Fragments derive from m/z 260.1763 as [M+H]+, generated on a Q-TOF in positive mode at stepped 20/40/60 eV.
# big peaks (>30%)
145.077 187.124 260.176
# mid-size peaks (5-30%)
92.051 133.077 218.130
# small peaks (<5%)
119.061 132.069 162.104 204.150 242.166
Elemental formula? C15H21N3O. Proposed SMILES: CCC(=O)NCCc1nc2ccccc2n1C(C)C.
